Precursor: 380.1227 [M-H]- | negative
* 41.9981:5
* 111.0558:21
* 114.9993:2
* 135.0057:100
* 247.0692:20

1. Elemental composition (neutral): C18H18F3N3O3
2. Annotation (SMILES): C(=O)(c1ccoc1C(F)(F)F)N1CCN(C(=O)Nc2ccc(C)cc2)CC1
3. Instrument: Orbitrap ID-X
4. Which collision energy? NCE 30%
